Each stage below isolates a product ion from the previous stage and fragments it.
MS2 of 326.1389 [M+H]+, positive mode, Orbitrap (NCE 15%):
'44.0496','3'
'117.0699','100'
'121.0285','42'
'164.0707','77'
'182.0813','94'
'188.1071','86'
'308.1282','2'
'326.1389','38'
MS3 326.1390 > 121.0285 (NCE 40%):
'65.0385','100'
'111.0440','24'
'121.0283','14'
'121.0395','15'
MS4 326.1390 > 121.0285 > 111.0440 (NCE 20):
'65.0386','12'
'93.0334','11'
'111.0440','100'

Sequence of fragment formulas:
C19H20NO4+ -(C12H15NO2)-> C7H5O2+
{"formula": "C19H19NO4", "smiles": "O=C(O)c1ccc(OCCNC(=O)C2CCc3ccccc32)cc1"}
